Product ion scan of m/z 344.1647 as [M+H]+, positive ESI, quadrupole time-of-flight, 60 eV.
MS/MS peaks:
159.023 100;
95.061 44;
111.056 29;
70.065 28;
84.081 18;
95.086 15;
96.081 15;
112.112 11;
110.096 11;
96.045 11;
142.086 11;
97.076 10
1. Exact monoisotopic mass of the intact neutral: 343.1566
2. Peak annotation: 159.023 C5H7N2O2S+; 95.061 C5H7N2+; 70.065 C4H8N+
3. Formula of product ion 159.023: C5H7N2O2S+
4. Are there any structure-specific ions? 84.081 = tetrahydropyridinium (piperidine type)
5. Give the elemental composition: C15H25N3O4S
6. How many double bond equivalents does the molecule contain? 5
7. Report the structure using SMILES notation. CCOC(=O)C1CCC(C)N(S(=O)(=O)c2cnn(C)c2C)C1C
